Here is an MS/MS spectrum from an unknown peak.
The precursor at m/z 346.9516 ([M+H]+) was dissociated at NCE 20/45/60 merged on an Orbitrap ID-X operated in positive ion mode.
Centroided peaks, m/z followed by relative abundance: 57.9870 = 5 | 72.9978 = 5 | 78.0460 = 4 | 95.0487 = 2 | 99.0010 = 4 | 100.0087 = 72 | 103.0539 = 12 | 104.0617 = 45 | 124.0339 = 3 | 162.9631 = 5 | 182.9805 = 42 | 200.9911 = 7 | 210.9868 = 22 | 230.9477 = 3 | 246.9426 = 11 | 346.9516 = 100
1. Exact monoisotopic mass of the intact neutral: 345.9445
2. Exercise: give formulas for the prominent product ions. 246.9426 C8H8BrO2S+; 182.9805 C8H8Br+; 162.9631 C3H3N2O2S2+; 104.0617 C8H8+; 103.0539 C8H7+; 100.0087 C3H4N2S+; 99.0010 C3H3N2S+
3. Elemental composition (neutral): C11H11BrN2O2S2
4. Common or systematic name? 4-bromo-2,5-dimethyl-N-(1,3-thiazol-2-yl)benzenesulfonamide
5. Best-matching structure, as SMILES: Cc1cc(S(=O)(=O)Nc2nccs2)c(C)cc1Br
